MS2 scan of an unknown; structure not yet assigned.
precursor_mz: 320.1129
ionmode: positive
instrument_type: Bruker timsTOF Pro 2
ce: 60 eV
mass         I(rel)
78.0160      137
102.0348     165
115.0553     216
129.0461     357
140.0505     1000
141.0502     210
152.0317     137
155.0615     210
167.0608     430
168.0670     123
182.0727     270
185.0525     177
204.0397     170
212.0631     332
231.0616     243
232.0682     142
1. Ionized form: [M+H]+
2. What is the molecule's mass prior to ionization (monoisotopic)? 319.1045
3. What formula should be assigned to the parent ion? C15H13F3N5+
4. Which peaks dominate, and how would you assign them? 232.0682 C12H8F2N3+; 231.0616 C12H7F2N3+; 212.0631 C12H7FN3+; 204.0397 C10H4F2N3+; 182.0727 C11H8N3+; 167.0608 C11H7N2+; 155.0615 C10H7N2+; 129.0461 C8H5N2+
5. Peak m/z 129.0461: C8H5N2+
6. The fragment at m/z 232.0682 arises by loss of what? C3H5FN2
7. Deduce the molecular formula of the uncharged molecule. C15H12F3N5
8. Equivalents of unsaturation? 11
9. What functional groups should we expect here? aniline nitrogen; benzene ring; pyrazole; pyrimidine; trifluoromethyl
10. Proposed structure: FC(F)(F)c1nc(N2CC(n3cccn3)C2)c2ccccc2n1
